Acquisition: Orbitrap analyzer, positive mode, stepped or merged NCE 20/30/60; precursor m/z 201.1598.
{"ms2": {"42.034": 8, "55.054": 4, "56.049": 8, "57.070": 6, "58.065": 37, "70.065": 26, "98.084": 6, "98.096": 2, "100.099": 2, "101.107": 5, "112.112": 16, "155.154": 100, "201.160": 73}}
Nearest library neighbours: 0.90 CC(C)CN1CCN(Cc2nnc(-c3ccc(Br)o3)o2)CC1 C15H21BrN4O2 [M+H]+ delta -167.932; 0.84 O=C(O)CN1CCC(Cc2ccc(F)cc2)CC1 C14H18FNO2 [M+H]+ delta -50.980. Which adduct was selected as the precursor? [M+H]+. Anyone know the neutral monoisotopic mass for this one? 200.1525. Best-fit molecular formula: C10H20N2O2. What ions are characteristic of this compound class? 57.070 = butyl cation. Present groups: carboxylic acid, tertiary amine, piperazine. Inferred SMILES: C(C(=O)O)(C(C)C)N1CCN(C)CC1.
